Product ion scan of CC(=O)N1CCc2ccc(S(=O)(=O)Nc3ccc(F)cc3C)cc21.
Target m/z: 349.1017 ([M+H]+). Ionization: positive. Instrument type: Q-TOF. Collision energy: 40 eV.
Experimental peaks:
- intense (> 30 %): 118.066, 124.056, 125.064
- moderate (5–30 %): 97.045, 160.076
- faint (≤ 5 %): 77.039, 166.032, 208.099, 228.106, 243.129
CCS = 178.7
